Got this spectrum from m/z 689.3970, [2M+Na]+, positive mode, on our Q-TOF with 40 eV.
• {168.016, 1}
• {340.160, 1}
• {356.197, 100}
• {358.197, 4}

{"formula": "C18H27N3O3", "smiles": "C(Cc1cccc(OC)c1)(NC(C)=O)C(=O)N1CCN(C)CC1C"}
